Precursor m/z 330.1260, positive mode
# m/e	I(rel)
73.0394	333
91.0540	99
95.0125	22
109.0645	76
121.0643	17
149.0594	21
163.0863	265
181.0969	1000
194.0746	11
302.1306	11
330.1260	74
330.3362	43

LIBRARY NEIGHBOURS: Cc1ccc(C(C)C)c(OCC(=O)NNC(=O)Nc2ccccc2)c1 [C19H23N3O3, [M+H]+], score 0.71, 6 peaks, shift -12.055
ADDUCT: [M+H]+
FORMULA: C17H19N3O2S
DIAGNOSTIC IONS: 91.0540 = benzyl/tropylium
RDBE: 10
SMILES: Cc1cccc(OCC(=O)NNC(=S)NCc2ccccc2)c1
INSTRUMENT: Orbitrap ID-X
COLLISION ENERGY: 15% (normalized)
